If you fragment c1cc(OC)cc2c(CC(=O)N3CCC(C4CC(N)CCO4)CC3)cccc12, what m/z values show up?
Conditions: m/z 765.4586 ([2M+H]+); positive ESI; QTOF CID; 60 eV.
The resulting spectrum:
114.092[42] C6H12NO+
168.139[283] C10H18NO+
171.081[192] C12H11O+
185.165[716] C10H21N2O+
225.129[20]
310.180[53] C20H24NO2+
312.157[77] C19H22NO3+
366.206[331] C23H28NO3+
383.234[1000] C23H31N2O3+
CCS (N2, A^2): 269.2
